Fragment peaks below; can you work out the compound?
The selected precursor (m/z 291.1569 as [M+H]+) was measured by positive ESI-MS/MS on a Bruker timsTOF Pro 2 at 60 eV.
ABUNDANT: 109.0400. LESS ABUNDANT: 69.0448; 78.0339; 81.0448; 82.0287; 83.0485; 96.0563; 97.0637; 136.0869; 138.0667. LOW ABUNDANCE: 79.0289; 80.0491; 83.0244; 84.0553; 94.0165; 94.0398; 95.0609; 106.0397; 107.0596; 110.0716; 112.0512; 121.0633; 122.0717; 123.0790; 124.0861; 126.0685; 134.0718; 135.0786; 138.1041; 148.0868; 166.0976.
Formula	C13H18N6O2
Smiles	COc1ccnc(NCC2CCOC2c2nnc(C)[nH]2)n1
